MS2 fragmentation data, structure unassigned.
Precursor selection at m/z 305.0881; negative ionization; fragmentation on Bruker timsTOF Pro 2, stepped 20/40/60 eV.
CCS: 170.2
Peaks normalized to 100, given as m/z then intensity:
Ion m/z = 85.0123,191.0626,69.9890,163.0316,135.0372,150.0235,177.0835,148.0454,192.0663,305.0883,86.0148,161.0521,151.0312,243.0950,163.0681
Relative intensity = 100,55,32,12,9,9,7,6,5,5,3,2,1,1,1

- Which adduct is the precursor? [M-H]-
- Predicted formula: C14H15FN4OS
- Key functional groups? amide, aniline nitrogen, benzene ring, aryl fluoride
- Deduced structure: CCc1nnsc1C(=O)Nc1ccc(F)cc1NC1CC1
- Name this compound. N-[2-(cyclopropylamino)-4-fluorophenyl]-4-ethyl-1,2,3-thiadiazole-5-carboxamide
